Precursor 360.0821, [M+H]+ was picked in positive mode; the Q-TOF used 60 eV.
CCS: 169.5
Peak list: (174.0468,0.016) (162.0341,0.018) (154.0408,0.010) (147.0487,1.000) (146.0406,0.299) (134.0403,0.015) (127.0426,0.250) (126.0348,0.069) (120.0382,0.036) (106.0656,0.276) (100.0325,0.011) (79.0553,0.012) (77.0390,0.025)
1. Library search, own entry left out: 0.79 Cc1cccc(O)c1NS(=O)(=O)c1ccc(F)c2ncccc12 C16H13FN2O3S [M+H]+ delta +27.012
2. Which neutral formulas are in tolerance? C10H14N7O6P (+1.4 ppm), C17H14FN3O3S (+2.3 ppm), C16H19ClFNO3S (-2.8 ppm), C22H14FNOS (-8.9 ppm); 118 CHNOPSFCl formulas within 10 ppm
3. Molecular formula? C17H14FN3O3S
4. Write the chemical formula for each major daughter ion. 146.0406 C9H5FN+; 106.0656 C7H8N+
5. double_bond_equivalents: 12
6. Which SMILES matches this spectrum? NC(=O)Cc1ccc(NS(=O)(=O)c2ccc(F)c3ncccc23)cc1
